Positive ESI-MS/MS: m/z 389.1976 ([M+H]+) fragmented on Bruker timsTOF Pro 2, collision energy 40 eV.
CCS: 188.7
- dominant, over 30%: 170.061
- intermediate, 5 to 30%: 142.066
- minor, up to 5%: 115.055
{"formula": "C23H24N4O2", "smiles": "Cc1ccc(NC(=O)C2CCN(C(=O)c3cccc4ccc(C)nc34)CC2)nc1"}
